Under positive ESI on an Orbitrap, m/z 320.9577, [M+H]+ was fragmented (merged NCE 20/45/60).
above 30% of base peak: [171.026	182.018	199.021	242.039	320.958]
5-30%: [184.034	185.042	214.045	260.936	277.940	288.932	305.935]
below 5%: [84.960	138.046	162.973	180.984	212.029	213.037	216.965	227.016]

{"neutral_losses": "CH4O (methanol) to 288.932; Br (a bromine radical) to 242.039", "formula": "C14H9BrO2S", "groups": "methoxy, benzene ring, thiophene, aryl bromide", "smiles": "COc1cc2ccccc2c(=O)c2cc(Br)sc12"}
